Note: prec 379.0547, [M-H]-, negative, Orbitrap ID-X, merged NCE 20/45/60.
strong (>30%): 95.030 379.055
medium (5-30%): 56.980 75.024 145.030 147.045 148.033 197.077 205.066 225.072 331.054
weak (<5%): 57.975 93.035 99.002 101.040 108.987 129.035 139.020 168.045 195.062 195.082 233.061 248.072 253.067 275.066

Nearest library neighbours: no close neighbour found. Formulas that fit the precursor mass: C15H20Cl2FN2O2P (-1.0 ppm), C10H20O13S (-1.3 ppm), C8H13F5N8S2 (-1.3 ppm), C20H13FN2O3S (-2.9 ppm), C14H18ClF5O2S (-4.3 ppm); 96 CHNOPSFCl formulas within 5 ppm. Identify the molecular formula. C20H13FN2O3S. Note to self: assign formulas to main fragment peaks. 225.072 C15H10FO-, 205.066 C15H9O-, 197.077 C14H10F-, 145.030 C9H5O2-, 95.030 C6H4F-. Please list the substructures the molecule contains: lactam; ketone; benzene ring; thiazole; aryl fluoride. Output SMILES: O=C1C(=O)N(c2nccs2)C(c2ccccc2F)C1=C(O)c1ccccc1.
